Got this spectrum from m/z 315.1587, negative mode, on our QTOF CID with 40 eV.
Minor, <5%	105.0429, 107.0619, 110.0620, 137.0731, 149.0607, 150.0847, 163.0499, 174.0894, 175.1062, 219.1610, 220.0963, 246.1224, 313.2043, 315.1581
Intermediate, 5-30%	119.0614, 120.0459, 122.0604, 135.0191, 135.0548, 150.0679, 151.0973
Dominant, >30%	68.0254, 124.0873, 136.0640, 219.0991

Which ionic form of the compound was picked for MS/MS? [M-H]-
From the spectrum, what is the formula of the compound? C15H20N6O2
Propose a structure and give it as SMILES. C1CCc2onc(NC(=O)N3CCC(n4cncn4)CC3)c2C1
